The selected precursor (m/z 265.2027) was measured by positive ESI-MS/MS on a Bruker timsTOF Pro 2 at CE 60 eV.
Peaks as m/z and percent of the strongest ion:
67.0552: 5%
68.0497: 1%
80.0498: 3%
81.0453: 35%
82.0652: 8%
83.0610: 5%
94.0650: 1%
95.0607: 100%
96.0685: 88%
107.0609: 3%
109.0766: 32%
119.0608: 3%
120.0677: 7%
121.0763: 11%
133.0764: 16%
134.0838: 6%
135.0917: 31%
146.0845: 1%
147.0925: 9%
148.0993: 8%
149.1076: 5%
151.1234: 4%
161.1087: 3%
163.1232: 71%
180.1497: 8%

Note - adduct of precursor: [M+H]+
Neutral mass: 264.1950
What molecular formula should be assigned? C14H24N4O
Structure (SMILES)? CC(N)CC(=O)N1CCC(Cc2nccn2C)CC1
